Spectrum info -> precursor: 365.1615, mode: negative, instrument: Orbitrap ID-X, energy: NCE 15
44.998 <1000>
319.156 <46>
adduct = [M+HCOO]-
formula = C19H20N4O
neutral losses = CH2O2 (formic acid from the adduct) to 319.156
smiles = CC(NC(=O)NCc1ccccc1-n1ccnc1)c1ccccc1
